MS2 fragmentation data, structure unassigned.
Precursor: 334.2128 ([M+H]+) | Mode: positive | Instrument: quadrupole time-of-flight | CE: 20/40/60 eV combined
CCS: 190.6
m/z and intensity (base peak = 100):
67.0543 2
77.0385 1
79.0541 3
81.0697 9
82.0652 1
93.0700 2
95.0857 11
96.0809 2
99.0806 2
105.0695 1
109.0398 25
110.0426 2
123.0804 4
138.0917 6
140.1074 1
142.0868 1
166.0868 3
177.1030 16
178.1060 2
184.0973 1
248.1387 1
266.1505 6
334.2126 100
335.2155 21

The [M+H]+ assignment implies a neutral mass of 334.2128 - 1.0073 = 333.2055 Da.
Even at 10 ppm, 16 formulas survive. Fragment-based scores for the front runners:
C18H27N3O3 +0.8 ppm, 80%
C12H28N7O2P +3.9 ppm, 68%
C14H23N9O +8.9 ppm, 71%
m/z 266.1505 fits C18H27N3O3 (as C13H20N3O3+) and rules out C14H23N9O.
Taking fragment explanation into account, C18H27N3O3 ranks highest (+0.8 ppm; RDBE 7).
The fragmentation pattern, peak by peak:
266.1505 C13H20N3O3+, loss of C5H8
177.1030 C10H13N2O+, loss of C8H15NO2
138.0917 C8H12NO+, loss of C10H16N2O2
123.0804 C8H11O+, loss of C10H17N3O2
109.0398 C5H5N2O+, loss of C13H23NO2
95.0857 C7H11+, loss of C11H17N3O3
81.0697 C6H9+, loss of C12H19N3O3
For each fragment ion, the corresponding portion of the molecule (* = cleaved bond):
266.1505 *c1cc(C(=O)N2CCC(CCC(=O)O)CC2)n(C)n1
177.1030 *C(=O)c1cc(C2CCCC2)nn1C
109.0398 *C(=O)c1cc(*)nn1C
Identified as 3-[1-(3-cyclopentyl-1-methyl-1H-pyrazole-5-carbonyl)piperidin-4-yl]propanoic acid (C18H27N3O3); SMILES: Cn1nc(C2CCCC2)cc1C(=O)N1CCC(CCC(=O)O)CC1
